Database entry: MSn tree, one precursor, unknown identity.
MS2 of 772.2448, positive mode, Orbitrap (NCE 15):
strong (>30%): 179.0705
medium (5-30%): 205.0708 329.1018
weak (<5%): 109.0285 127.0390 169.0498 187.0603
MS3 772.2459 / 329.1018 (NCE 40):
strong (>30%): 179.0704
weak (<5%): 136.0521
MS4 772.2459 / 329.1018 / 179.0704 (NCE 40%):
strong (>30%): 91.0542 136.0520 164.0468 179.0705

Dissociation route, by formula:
C37H42NO17+, minus C19H25NO11 gives C18H17O6+, minus C8H6O3 gives C10H11O3+
Question: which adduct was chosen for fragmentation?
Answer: [M+H]+
Question: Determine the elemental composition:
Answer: C37H41NO17
Question: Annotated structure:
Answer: COc1cc(C)c(C(=O)Oc2cc(C)c(C(=O)Oc3cc(C)c(C(=O)NC(C)C(=O)O)c(O)c3)c(OC3OC(CO)C(O)C(O)C3OC(C)=O)c2)c(OC)c1
Question: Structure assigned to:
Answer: Amidepsine H
